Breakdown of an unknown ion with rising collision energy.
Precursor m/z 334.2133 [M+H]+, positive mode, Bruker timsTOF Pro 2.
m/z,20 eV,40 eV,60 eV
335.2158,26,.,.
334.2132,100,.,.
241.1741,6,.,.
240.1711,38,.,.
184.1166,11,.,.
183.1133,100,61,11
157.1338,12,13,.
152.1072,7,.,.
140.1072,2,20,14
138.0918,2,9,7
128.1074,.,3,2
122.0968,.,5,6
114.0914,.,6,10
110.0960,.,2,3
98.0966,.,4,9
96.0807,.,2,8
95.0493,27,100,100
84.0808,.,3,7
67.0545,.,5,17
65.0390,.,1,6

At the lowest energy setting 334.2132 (C18H28N3O3+) is the base peak; at the highest, 95.0493 (C6H7O+) is.
{"fragments": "240.1711 C12H22N3O2+; 183.1133 C9H15N2O2+; 157.1338 C8H17N2O+; 140.1072 C8H14NO+; 114.0914 C6H12NO+; 95.0493 C6H7O+; 67.0545 C5H7+", "formula": "C18H27N3O3", "name": "1-cyclopropyl-1-[1-(furan-2-yl)ethyl]-3-({hexahydro-1H-pyrrolo[2,1-c][1,4]oxazin-3-yl}methyl)urea", "smiles": "C12CCCN1CC(CNC(=O)N(C1CC1)C(C)c1ccco1)OC2"}
